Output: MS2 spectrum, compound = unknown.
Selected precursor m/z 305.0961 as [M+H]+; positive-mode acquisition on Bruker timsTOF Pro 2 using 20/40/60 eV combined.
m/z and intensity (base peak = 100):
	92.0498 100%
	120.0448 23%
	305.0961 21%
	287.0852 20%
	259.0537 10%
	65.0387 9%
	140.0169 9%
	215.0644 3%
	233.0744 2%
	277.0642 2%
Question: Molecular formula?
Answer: C15H16N2O3S
Question: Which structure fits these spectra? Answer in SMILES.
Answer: CCOC(=O)c1sc(NC(=O)c2cccc(C)n2)cc1C
